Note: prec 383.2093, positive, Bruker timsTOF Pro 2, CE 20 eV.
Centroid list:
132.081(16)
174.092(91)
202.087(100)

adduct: [M+H]+
neutral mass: 382.2005
precursor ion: C21H27N4O3+
fragments: 202.087 C12H12NO2+; 174.092 C11H12NO+; 132.081 C9H10N+
formula: C21H26N4O3
rdbe: 11
groups: amide; tertiary amine; benzene ring; piperazine
smiles: CC(=O)N1Cc2ccccc2CC1C(=O)N1CCN(Cc2cc(C)no2)CC1
